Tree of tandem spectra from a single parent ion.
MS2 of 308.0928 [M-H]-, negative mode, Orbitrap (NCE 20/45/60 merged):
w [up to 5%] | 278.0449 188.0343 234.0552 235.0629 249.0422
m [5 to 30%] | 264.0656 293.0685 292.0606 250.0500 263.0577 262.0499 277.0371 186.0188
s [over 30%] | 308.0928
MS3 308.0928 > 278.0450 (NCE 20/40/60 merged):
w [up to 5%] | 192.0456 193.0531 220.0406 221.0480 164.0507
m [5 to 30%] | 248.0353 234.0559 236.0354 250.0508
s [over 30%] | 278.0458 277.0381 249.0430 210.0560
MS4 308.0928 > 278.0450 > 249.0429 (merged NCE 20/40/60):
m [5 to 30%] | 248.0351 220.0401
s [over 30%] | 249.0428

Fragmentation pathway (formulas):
C18H14NO4- -(C2H6)-> C16H8NO4- -(CHO)-> C15H7NO3-
Q: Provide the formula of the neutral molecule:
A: C18H15NO4
Q: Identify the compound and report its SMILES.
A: COc1cc(OC)c2c(=O)c(C(=O)c3ccccc3)c[nH]c2c1
